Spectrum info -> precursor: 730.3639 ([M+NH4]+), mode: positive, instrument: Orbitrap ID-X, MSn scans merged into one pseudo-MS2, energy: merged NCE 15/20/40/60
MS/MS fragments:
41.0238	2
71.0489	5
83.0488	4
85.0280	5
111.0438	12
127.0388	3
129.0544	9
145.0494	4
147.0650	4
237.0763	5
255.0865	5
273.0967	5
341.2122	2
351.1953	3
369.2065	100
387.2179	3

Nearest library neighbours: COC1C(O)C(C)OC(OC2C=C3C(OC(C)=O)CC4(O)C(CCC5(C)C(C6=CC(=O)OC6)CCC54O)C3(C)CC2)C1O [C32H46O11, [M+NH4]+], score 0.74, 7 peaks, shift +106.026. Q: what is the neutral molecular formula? C35H52O15. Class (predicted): Lipids and lipid-like molecules > Steroids and steroid derivatives > Steroid lactones. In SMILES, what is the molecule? CC1OC(OC2CCC3(C=O)C(CCC4C3CCC3(C)C(C5=CC(=O)OC5)C(O)CC43O)C2)C(O)C(O)C1OC1OC(CO)C(O)C(O)C1O.
